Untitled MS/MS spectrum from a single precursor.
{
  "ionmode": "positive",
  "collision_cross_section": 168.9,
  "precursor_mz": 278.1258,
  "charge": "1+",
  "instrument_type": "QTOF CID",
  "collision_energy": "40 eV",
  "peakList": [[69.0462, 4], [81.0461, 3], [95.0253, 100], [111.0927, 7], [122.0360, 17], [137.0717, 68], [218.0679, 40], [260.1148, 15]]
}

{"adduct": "[M+H]+", "neutral_mass": "277.1175", "precursor_ion": "C12H16N5O3+", "fragments": "260.1148 C12H14N5O2+; 218.0679 C9H8N5O2+; 137.0717 C7H9N2O+; 122.0360 C5H4N3O+; 111.0927 C6H11N2+; 95.0253 C4H3N2O+; 69.0462 C3H5N2+", "neutral_losses": "H2O (water) to 260.1148", "formula": "C12H15N5O3", "rdbe": "8", "groups": "carboxylic acid, amide, pyrazole", "name": "2-[3-(1-propyl-1H-pyrazole-4-amido)-1H-pyrazol-1-yl]acetic acid", "smiles": "CCCn1cc(C(=O)Nc2ccn(CC(=O)O)n2)cn1"}
